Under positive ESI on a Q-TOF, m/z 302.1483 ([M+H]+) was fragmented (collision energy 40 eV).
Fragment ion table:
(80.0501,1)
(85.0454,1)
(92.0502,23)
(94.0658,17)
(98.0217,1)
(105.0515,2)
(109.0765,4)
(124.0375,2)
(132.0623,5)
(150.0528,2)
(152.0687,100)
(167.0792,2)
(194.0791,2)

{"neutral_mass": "301.1402", "formula": "C14H18F3N3O", "fragments": "152.0687 C6H9F3N+, 132.0623 C6H8F2N+, 109.0765 C6H9N2+", "rdbe": "6", "name": "1-(5-{[(pyridin-3-yl)methyl]amino}-2-(trifluoromethyl)piperidin-1-yl)ethan-1-one", "smiles": "c1ccncc1CNC1CCC(C(F)(F)F)N(C(C)=O)C1"}
